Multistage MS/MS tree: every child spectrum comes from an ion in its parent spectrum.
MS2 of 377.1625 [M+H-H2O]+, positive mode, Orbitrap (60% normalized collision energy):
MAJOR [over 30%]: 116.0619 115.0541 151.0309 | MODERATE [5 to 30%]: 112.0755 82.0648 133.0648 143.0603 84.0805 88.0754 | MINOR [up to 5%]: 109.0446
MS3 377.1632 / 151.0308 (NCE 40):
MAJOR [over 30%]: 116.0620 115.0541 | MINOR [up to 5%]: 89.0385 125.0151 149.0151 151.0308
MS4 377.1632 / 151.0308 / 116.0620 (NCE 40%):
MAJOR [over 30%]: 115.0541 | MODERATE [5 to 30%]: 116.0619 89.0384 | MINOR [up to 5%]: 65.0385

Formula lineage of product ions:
C20H26ClN2O3+, minus C11H18N2O3 gives C9H8Cl+, minus Cl gives C9H8+
formula	C20H27ClN2O4
smiles	C(=O)(N1CCC(C(=O)N2CCOCC2)CC1)C(O)(CC)c1cccc(Cl)c1
